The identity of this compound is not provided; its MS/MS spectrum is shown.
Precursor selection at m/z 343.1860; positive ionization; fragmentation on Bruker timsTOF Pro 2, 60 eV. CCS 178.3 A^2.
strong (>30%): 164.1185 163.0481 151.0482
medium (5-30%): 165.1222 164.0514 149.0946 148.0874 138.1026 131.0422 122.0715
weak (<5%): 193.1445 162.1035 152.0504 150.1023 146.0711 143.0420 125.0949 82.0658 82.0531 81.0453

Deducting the [M+H]+ adduct from the precursor gives 343.1860 - 1.0073 = 342.1787 Da.
43 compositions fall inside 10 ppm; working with C15H21F3N6 (+2.2 ppm; RDBE 7).
Fragment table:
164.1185 C9H14N3+, loss of C6H8F3N3
163.0481 C6H6F3N2+, loss of C9H16N4
151.0482 C5H6F3N2+, loss of C10H16N4
150.1023 C8H12N3+, loss of C7H10F3N3
148.0874 C8H10N3+, loss of C7H12F3N3
138.1026 C7H12N3+, loss of C8H10F3N3
131.0422 C5H5F2N2+, loss of C10H17FN4
122.0715 C6H8N3+, loss of C9H14F3N3
81.0453 C4H5N2+, loss of C11H17F3N4
Assign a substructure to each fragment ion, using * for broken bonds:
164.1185 *C1CCc2nc(C(C)C)nn2C1
163.0481 *Cc1nccn1CC(F)(F)F
151.0482 *c1nccn1CC(F)(F)F
Everything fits CC(C)c1nc2n(n1)CC(NCc1nccn1CC(F)(F)F)CC2, a C15H21F3N6 molecule.
